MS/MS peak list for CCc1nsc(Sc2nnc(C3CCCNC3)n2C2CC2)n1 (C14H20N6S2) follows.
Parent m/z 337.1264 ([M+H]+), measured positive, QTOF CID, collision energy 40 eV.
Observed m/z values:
high at m/z 115.0336 [C4H7N2S+]; 167.0512 [C7H9N3S+]; 168.0594 [C7H10N3S+]; 182.0675; 194.0754 [C9H12N3S+]; 195.0799; 196.0900 [C9H14N3S+]; 199.0240; 208.0908 [C10H14N3S+]; 223.1018 [C10H15N4S+]; 337.1275 [C14H21N6S2+].
mid at m/z 142.0459; 154.0448 [C6H8N3S+]; 156.0597; 166.0440 [C7H8N3S+]; 183.0709 [C7H11N4S+]; 240.0622; 250.1130; 295.0802 [C11H15N6S2+]; 296.0870 [C11H16N6S2+].
CCS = 175.6
